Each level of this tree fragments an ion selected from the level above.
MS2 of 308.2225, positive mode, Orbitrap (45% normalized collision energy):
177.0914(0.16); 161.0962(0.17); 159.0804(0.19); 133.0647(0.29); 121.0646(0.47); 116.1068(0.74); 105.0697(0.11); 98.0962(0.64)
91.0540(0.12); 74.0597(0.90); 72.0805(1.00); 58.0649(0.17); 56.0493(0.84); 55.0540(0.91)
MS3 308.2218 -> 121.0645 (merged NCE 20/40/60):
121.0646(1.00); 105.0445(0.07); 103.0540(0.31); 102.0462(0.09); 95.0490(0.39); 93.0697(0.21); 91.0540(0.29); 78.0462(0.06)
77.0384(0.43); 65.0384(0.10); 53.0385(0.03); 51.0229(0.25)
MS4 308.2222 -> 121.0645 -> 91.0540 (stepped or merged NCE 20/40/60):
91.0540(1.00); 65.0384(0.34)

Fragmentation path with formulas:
C18H30NO3+ -(C10H21NO2)-> C8H9O+ -(CH2O)-> C7H7+
ADDUCT	[M+H]+
FORMULA	C18H29NO3
SMILES	CC(C)NCC(O)COc1ccc(CCOCC2CC2)cc1
NAME	Levobetaxolol
